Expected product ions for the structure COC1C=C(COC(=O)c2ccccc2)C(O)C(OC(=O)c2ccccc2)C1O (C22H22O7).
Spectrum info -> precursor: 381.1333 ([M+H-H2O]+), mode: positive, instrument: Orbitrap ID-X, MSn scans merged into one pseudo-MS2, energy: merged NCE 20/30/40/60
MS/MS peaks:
137.060, 100 <C8H9O2+>; 77.039, 62 <C6H5+>; 105.033, 59 <C7H5O+>;
51.023, 56 <C4H3+>; 94.041, 35 <C6H6O+>; 66.046, 27 <C5H6+>;
122.036, 27 <C7H6O2+>; 95.049, 21 <C6H7O+>; 65.039, 9 <C5H5+>;
123.044, 6 <C7H7O2+>; 241.086, 5 <C15H13O3+>; 109.065, 4 <C7H9O+>
